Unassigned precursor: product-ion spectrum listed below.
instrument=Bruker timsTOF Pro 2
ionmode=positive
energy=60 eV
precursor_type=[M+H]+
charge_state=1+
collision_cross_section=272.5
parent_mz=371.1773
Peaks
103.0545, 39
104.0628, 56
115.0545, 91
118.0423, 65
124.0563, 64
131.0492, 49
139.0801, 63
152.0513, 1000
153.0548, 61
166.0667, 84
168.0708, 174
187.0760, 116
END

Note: [M+H]+ assumed; M = 371.1773 - 1.0073 = 370.1700 Da.
Accurate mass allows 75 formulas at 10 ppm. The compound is C21H23FN2O3 (+2.0 ppm, 11 rings plus double bonds).
Top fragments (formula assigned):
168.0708 C8H9FN2O+, loss of C13H15O2
166.0667 C9H9FNO+, loss of C12H15NO2
152.0513 C8H7FNO+, loss of C13H17NO2
139.0801 C8H10FN+, loss of C13H14NO3
131.0492 C9H7O+, loss of C12H17FN2O2
124.0563 C7H7FN+, loss of C14H17NO3
115.0545 C9H7+, loss of C12H17FN2O3
103.0545 C8H7+, loss of C13H17FN2O3
Cleavage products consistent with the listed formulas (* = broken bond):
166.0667 *C(=O)c1ccc(N(C)C)cc1F
139.0801 *c1ccc(N(C)C)cc1F
The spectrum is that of N-[cyclopropyl(2,3-dihydro-1,4-benzodioxin-6-yl)methyl]-4-(dimethylamino)-2-fluorobenzamide, C21H23FN2O3, SMILES CN(C)c1ccc(C(=O)NC(c2ccc3c(c2)OCCO3)C2CC2)c(F)c1.
